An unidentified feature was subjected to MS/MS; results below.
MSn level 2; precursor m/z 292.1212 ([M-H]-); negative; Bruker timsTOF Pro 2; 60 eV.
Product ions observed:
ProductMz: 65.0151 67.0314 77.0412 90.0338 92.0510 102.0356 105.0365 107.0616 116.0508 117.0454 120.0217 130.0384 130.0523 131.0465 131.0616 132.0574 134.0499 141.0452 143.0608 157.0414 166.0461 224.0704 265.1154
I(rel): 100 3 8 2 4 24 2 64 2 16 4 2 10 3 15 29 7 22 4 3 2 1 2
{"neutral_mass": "293.1277", "precursor_ion": "C16H14N5O-", "formula": "C16H15N5O", "rdbe": "12", "groups": "amide; benzene ring; pyrazole", "smiles": "O=C(Nc1cnn(-c2ccccc2)c1)c1cc(C2CC2)[nH]n1"}
